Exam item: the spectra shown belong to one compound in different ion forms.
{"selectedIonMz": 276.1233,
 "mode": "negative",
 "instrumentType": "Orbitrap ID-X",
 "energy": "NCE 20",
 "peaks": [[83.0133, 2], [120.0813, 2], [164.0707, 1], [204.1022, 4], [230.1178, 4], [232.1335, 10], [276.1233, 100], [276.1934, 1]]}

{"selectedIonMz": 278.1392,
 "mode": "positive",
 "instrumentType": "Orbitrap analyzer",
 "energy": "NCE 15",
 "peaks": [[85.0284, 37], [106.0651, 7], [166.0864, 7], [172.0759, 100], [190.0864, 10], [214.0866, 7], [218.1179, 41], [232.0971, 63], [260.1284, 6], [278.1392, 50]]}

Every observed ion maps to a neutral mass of 277.1306 from 276.1233 as [M-H]-, 277.1319 from 278.1392 as [M+H]+.
1. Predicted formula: C15H19NO4
2. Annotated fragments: from the [M+H]+ precursor, 232.0971 C13H14NO3+, 218.1179 C13H16NO2+, 190.0864 C11H12NO2+, 172.0759 C11H10NO+, 85.0284 C4H5O2+
3. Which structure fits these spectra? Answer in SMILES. CCOC1CC1C(=O)Nc1ccc(CCC(=O)O)cc1
